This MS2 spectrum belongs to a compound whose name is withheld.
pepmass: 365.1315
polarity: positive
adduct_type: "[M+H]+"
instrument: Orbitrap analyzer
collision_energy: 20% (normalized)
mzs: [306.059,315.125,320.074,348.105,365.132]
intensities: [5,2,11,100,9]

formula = C21H20N2O2S
smiles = Cc1cc(O)c(-c2ccc(C(C)CN)cc2)c2c1[nH]c(=O)c1sccc12
